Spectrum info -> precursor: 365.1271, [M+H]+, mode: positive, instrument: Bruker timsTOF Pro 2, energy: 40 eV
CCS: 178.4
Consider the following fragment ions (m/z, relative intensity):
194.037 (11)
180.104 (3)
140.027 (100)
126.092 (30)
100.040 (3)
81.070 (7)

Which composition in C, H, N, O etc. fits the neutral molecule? C18H21ClN2O4. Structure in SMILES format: O=C(O)C1CCC(NC(=O)C2CC(=O)N(c3ccccc3Cl)C2)CC1.
